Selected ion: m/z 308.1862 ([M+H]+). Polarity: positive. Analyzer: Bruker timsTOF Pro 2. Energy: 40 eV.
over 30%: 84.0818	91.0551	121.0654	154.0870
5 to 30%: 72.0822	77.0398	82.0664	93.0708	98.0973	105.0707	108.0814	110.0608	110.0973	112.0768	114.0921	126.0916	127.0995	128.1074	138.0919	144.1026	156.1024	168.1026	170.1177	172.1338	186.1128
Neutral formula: C17H25NO4
Structural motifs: amide, methoxy, benzene ring, morpholine
Annotated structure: COCC1CN(C(=O)COc2cccc(C)c2)CC(C)(C)O1
